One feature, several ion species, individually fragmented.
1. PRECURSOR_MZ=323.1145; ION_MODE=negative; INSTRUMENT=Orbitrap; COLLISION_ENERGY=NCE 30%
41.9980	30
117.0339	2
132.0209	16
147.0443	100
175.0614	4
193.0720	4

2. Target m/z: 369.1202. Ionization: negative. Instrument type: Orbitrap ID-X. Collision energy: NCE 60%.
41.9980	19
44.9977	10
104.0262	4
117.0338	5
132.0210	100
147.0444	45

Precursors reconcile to 324.1218 from 323.1145 as [M-H]-, 324.1220 from 369.1202 as [M+HCOO]-.
FORMULA	C17H16N4O3
FRAGMENTS	from the [M+HCOO]- precursor, 147.0444 C9H7O2-, 41.9980 CNO-
SMILES	COc1cccc2cc(C(=O)NC3CN(c4cnccn4)C3)oc12
NAME	7-methoxy-N-[1-(pyrazin-2-yl)azetidin-3-yl]-1-benzofuran-2-carboxamide
